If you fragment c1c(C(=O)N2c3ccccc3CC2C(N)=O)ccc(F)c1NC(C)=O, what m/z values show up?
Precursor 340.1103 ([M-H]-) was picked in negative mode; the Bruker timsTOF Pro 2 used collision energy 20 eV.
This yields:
320.105:100[C18H14N3O3-] 340.111:31[C18H15FN3O3-] 175.052:7[C9H7N2O2-] 298.100:7[C16H13FN3O2-] 132.046:4[C8H6NO-] 187.051:4[C10H7N2O2-] 277.097:3[C17H13N2O2-] 144.045:2[C9H6NO-]
Ion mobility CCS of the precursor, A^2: 175.6
